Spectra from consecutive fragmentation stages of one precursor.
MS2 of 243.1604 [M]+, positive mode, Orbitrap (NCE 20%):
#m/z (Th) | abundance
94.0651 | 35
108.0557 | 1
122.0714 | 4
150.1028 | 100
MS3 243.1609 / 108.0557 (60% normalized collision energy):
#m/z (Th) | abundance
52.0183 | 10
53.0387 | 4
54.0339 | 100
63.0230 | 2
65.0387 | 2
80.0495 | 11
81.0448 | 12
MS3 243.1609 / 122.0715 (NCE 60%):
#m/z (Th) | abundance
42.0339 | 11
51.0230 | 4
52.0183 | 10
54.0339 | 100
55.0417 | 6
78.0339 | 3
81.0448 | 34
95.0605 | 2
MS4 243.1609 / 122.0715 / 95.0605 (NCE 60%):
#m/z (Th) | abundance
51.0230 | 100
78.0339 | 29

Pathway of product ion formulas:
C14H19N4+, minus C9H13N gives C5H6N3+
C14H19N4+, minus C8H11N gives C6H8N3+, minus CHN gives C5H7N2+
Neutral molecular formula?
C14H19N4+
Compound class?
Diazines / Pyrimidines and pyrimidine derivatives
Can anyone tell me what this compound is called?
amprolium
What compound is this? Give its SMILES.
CCCc1ncc(C[n+]2ccccc2C)c(N)n1
